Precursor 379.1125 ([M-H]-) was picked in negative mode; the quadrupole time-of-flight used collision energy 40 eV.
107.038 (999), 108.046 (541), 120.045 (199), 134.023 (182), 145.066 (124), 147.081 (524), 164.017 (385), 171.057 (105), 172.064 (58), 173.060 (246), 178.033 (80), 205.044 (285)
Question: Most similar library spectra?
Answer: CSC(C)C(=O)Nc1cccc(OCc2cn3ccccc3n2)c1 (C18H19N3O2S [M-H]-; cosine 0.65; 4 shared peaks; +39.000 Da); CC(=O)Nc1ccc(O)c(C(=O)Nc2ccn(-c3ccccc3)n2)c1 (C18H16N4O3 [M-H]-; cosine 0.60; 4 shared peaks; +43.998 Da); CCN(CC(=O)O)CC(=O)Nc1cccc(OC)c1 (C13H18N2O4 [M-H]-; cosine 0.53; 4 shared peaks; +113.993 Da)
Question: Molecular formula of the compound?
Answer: C21H20N2O3S
Question: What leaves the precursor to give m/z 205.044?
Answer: C11H10O2
Question: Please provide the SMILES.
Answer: c1nc(COc2cccc(NC(=O)CC3CCOc4ccccc43)c2)cs1
Question: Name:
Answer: 2-(3,4-dihydro-2H-1-benzopyran-4-yl)-N-{3-[(1,3-thiazol-4-yl)methoxy]phenyl}acetamide
